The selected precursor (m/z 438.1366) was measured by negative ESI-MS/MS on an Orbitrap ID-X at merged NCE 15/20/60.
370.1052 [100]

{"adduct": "[M+Cl]-", "neutral_mass": "403.1678", "candidate_formulas": "C14H32Cl2N5O2P (+0.3 ppm), C15H30FNO8S (-1.0 ppm), C19H25N5O3S (-1.5 ppm), C19H22F5N3O (-2.7 ppm); 56 CHNOPSFCl formulas within 5 ppm", "formula": "C19H25N5O3S", "precursor_ion": "C19H25ClN5O3S-", "smiles": "CC(C(=O)N1CCS(=O)(=O)C2(CCCCC2)C1)n1nnc(-c2ccccc2)n1"}
